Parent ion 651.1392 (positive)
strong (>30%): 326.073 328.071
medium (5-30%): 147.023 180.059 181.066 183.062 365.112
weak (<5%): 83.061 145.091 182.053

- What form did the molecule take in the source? [2M+H]+
- Predicted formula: C14H16ClN3O2S
- Structure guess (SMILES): C1CCN(S(=O)(=O)c2cnn(C)c2)c2ccc(Cl)cc2C1
- Which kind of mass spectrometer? Bruker timsTOF Pro 2
- CE: 20/40/60 eV combined
- CCS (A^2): 245.2
